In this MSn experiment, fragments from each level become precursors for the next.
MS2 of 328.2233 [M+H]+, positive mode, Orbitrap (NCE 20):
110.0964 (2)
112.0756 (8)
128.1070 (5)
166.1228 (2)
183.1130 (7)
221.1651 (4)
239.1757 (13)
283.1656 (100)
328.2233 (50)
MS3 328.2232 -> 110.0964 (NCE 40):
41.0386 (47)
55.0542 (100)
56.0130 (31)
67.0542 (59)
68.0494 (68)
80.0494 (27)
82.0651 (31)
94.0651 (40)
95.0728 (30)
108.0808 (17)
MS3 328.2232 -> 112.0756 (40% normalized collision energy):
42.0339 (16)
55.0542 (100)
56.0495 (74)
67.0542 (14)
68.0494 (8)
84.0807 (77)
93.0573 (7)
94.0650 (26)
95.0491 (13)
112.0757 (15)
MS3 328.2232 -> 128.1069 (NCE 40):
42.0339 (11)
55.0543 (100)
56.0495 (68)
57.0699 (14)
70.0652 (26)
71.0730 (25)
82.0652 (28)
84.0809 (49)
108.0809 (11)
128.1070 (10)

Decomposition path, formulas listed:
C16H30N3O4+ -(C9H18N2O4)-> C7H12N+
C16H30N3O4+ -(C10H20N2O3)-> C6H10NO+
C16H30N3O4+ -(C9H16N2O3)-> C7H14NO+
Q: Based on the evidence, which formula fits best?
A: C16H29N3O4
Q: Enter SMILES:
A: CN(C)C(=O)N1CCC(C(=O)N2CC(CO)OC(C)(C)C2)CC1
